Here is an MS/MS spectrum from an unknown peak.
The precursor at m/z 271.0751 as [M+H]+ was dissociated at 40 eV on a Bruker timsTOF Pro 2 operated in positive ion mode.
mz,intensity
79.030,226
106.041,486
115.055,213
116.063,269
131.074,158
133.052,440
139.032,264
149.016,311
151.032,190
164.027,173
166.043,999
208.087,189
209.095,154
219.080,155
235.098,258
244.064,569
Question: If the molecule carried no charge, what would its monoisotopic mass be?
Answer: 270.0672
Question: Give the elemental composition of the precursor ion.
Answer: C14H12ClN4+
Question: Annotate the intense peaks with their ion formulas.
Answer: 244.064 C13H11ClN3+; 166.043 C9H9ClN+; 106.041 C5H4N3+
Question: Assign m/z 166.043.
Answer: C9H9ClN+
Question: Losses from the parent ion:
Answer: CHN (hydrogen cyanide) to 244.064
Question: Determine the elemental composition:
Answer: C14H11ClN4
Question: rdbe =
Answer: 11
Question: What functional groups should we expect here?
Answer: aniline nitrogen, nitrile, benzene ring, aryl chloride
Question: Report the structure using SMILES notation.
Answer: N#Cc1nccnc1N1CCc2cc(Cl)ccc2C1
